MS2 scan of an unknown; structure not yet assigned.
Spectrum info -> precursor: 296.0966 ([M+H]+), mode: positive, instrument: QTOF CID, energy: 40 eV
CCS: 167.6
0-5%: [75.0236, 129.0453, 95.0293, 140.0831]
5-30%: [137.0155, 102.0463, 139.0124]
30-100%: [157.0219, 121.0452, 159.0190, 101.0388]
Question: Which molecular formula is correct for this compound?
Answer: C14H15ClFN3O
Question: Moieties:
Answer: secondary amine; benzene ring; aryl fluoride; aryl chloride
Question: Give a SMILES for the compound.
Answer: CC(NCc1noc(C2CC2)n1)c1ccc(F)cc1Cl
Question: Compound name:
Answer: [(1S)-1-(2-chloro-4-fluorophenyl)ethyl][(5-cyclopropyl-1,2,4-oxadiazol-3-yl)methyl]amine
